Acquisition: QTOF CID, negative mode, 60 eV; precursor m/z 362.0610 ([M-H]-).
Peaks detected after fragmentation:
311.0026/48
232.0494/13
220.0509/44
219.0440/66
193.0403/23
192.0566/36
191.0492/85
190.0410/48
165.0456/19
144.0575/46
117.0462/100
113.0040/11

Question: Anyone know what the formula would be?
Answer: C16H14FN3O4S
Question: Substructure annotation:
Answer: methoxy, sulfonamide, benzene ring, aryl fluoride
Question: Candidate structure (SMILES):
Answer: c1ccc2ncc(NS(=O)(=O)c3cc(OC)c(OC)cc3F)nc2c1
Question: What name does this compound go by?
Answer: 2-fluoro-4,5-dimethoxy-N-(quinoxalin-2-yl)benzene-1-sulfonamide
